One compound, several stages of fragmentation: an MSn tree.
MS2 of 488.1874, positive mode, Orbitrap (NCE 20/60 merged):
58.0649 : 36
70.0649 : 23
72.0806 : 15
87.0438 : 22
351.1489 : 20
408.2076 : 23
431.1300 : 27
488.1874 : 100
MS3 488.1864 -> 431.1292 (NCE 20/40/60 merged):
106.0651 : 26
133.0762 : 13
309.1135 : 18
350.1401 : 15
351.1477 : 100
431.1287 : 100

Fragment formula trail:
C25H26N7O2S+ -(C3H7N)-> C22H19N6O2S+
Adduct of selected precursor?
[M+H]+
Top-ranked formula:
C25H25N7O2S
Proposed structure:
CN1CCN(c2ccc3nc(-c4ccc5nc(-c6ccc(S(N)(=O)=O)cc6)[nH]c5c4)[nH]c3c2)CC1
